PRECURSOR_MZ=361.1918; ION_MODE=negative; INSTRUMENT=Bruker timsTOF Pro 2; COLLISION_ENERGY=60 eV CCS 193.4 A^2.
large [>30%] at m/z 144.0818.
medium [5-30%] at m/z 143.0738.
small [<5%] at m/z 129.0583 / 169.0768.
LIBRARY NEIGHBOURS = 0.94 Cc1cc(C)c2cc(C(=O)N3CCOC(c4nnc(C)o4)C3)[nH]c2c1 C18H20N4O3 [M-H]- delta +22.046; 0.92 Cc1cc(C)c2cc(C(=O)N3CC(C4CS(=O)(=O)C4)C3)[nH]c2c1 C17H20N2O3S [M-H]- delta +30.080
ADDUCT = [M-H]-
FORMULA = C23H26N2O2
FRAGMENTS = 144.0818 C10H10N-; 143.0738 C10H9N-; 129.0583 C9H7N-
SMILES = Cc1cc(C)c2cc(C(=O)N3CCCC(CO)(c4ccccc4)C3)[nH]c2c1
NAME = [1-(4,6-dimethyl-1H-indole-2-carbonyl)-3-phenylpiperidin-3-yl]methanol
